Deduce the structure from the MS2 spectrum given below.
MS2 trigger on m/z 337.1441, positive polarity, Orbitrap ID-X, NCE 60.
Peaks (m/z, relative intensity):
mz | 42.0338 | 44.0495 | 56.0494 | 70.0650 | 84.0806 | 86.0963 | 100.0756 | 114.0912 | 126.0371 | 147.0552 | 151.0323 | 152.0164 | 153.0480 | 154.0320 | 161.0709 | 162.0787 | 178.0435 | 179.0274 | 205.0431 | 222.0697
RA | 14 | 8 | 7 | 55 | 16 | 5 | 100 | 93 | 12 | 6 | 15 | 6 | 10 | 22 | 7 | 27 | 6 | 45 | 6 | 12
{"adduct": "[M+H]+", "neutral_mass": "336.1368", "precursor_ion": "C14H21N6O2S+", "fragments": "154.0320 C7H8NOS+, 114.0912 C6H12NO+, 100.0756 C5H10NO+, 84.0806 C5H10N+, 70.0650 C4H8N+", "formula": "C14H20N6O2S", "smiles": "N1(CCNC(=O)c2c(-n3cnnn3)sc(C)c2C)CCOCC1"}
